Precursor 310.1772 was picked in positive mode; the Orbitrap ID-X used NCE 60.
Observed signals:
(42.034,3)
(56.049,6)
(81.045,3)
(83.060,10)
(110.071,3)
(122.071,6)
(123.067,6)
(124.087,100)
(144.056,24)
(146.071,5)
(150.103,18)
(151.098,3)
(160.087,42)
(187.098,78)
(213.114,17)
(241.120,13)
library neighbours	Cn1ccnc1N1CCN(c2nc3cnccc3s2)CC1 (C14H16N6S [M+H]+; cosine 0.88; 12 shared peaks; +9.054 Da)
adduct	[M+H]+
formula	C16H19N7
fragments	213.114 C12H13N4+, 187.098 C10H11N4+, 150.103 C8H12N3+, 144.056 C8H6N3+, 124.087 C6H10N3+
smiles	Cc1nc(N2CCN(c3nccn3C)CC2)c2ccncc2n1
